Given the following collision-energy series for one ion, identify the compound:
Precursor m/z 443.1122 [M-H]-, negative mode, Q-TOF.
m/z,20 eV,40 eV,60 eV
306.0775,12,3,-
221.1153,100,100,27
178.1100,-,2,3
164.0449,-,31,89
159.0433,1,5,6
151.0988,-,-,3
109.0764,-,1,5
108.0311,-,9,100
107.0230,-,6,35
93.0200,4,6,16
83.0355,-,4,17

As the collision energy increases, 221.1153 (C9H13N6O-) gives way to 108.0311 (C3H2N5-) as the dominant ion.
1. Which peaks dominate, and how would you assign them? 221.1153 C9H13N6O-; 108.0311 C3H2N5-
2. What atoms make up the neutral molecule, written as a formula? C17H19F3N6O3S
3. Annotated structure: CC(C)CC(NS(=O)(=O)Cc1cccc(C(F)(F)F)c1)c1nc(-c2nnc[nH]2)no1
